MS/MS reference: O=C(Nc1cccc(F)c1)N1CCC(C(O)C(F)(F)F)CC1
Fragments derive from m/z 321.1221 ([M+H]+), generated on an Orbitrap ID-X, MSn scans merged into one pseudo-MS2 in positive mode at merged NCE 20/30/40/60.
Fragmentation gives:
80.0494   3 "C5H6N+",
84.0807   4 "C5H10N+",
85.0447   3,
109.0448   7 "C7H6F+",
127.0353   2,
129.0510   5 "C7H7F2+",
149.0572   3 "C7H8F3+",
150.0525   6 "C6H7F3N+",
172.0568   4 "C8H8F2NO+",
184.0943   100 "C7H13F3NO+",
210.0736   10 "C8H11F3NO2+",
321.1221   21 "C14H17F4N2O2+"
